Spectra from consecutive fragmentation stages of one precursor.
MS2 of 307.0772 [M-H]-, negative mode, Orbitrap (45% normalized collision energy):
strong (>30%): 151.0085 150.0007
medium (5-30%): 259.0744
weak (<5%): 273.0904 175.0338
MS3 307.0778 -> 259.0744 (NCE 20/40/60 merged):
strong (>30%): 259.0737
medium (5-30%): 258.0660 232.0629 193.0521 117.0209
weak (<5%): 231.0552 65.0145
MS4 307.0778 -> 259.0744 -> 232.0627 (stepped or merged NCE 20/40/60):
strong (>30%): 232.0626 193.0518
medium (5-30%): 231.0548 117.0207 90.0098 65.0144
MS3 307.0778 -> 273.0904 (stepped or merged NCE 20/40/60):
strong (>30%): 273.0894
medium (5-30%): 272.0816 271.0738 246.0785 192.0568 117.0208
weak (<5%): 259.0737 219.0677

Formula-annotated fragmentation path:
C15H11N6S- -(CH4S)-> C14H7N6- -(CHN)-> C13H6N5-
C15H11N6S- -(H2S)-> C15H9N6-
{"formula": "C15H12N6S", "smiles": "Cc1nc2ccccc2nc1CSc1ncnc2nc[nH]c12"}
